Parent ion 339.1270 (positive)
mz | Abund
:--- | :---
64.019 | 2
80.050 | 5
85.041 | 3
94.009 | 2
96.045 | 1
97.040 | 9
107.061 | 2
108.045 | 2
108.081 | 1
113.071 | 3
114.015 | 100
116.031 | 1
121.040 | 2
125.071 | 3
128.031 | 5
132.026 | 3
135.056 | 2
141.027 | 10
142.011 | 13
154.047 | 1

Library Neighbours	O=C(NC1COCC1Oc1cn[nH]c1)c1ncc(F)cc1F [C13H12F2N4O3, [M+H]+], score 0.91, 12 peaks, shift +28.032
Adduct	[M+H]+
Neutral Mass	338.1190
Candidate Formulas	C15H16F2N4O3 (+2.0 ppm), C14H21ClF2N2O3 (-3.4 ppm), C15H19FN4O2S (-4.6 ppm), C16H23N2O2PS (-6.1 ppm), C14H18N4O6 (-8.6 ppm); 71 CHNOPSFCl formulas within 10 ppm
Formula	C15H16F2N4O3
Fragments	142.011 C6H2F2NO+, 141.027 C6H3F2N2+, 114.015 C5H2F2N+
Smiles	c1(C(=O)NC2COCC2Oc2cnn(CC)c2)ncc(F)cc1F
Instrument	Bruker timsTOF Pro 2
Collision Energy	60 eV
Ccs	175.0
